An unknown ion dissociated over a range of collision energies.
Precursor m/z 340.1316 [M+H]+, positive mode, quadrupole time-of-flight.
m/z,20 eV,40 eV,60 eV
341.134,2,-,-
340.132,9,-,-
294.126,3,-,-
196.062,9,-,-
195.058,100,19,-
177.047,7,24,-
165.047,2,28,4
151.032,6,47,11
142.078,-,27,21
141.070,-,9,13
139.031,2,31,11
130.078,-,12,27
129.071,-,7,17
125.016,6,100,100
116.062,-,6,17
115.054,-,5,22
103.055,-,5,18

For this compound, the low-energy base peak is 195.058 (C11H12ClO+) and the high-energy base peak is 125.016 (C7H6Cl+).
Fragmentation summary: 195.058 C11H12ClO+; 177.047 C11H10Cl+; 165.047 C10H10Cl+; 151.032 C9H8Cl+; 142.078 C11H10+; 141.070 C11H9+; 139.031 C8H8Cl+; 130.078 C10H10+. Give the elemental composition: C17H22ClNO4. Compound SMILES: CCCC(NC(=O)C1(c2ccccc2Cl)CCOCC1)C(=O)O.
